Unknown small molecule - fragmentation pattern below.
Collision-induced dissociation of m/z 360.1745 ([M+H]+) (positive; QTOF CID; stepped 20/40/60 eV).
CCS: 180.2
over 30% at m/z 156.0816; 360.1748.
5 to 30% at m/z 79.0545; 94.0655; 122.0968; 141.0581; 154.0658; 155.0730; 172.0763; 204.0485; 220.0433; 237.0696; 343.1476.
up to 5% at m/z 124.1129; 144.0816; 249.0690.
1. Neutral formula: C19H25N3O2S
2. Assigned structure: Cc1cc(C)c2cccnc2c1S(=O)(=O)N1CC(CN)CC12CCC2
